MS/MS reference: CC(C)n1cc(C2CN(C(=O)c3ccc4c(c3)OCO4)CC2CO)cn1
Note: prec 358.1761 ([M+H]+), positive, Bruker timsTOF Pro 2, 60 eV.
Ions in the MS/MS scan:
149.024, 100 "C8H5O3+"; 121.029, 67 "C7H5O2+"; 65.039, 7 "C5H5+"; 81.045, 6 "C4H5N2+"; 133.076, 3 "C8H9N2+"; 107.060, 3 "C6H7N2+"; 106.065, 3 "C7H8N+"; 80.049, 2 "C5H6N+"
